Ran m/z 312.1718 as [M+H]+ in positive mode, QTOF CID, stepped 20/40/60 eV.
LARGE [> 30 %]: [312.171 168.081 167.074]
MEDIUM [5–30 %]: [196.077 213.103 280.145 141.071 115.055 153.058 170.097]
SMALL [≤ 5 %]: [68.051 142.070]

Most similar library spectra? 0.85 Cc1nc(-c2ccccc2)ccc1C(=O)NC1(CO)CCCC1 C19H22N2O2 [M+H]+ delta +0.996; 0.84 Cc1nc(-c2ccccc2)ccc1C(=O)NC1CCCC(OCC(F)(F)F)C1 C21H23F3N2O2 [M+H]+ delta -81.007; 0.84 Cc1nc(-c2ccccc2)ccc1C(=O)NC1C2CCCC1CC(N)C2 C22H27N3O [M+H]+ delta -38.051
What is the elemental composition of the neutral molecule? C18H21N3O2
Label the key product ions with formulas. 280.145 C17H18N3O+; 213.103 C13H13N2O+; 196.077 C13H10NO+; 170.097 C12H12N+; 168.081 C12H10N+; 167.074 C12H9N+; 153.058 C11H7N+; 68.051 C4H6N+
Structure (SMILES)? COC1CNCC1NC(=O)c1cncc(-c2cccc(C)c2)c1
